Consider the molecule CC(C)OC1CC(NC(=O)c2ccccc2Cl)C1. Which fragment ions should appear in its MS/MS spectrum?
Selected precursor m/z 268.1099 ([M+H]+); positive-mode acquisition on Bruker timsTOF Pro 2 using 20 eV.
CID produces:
tall (30-100%) | 138.9949 [C7H4ClO+] 226.0633 [C11H13ClNO2+]
medium (5-30%) | 208.0527 [C11H11ClNO+]
